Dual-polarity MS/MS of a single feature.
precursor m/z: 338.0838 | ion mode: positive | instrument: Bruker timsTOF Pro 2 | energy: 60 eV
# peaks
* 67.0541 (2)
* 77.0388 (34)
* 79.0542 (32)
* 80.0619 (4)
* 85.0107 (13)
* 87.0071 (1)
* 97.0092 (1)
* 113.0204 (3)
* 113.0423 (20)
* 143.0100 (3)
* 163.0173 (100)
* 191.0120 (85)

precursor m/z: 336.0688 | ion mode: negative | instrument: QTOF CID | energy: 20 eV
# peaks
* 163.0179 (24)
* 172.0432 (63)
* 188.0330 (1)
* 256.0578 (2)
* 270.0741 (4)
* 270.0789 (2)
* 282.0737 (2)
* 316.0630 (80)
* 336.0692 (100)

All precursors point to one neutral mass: 337.0765 from 338.0838 as [M+H]+; 337.0761 from 336.0688 as [M-H]-.
Question: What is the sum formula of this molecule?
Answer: C14H15F4NO2S
Question: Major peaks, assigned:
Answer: from the [M-H]- precursor, 316.0630 C14H13F3NO2S-; 270.0741 C13H11F3NO2-; 172.0432 C7H10NO2S-; 163.0179 C7H3F4-
Question: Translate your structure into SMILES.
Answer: O=C(NCC1(O)CCSCC1)c1cccc(C(F)(F)F)c1F
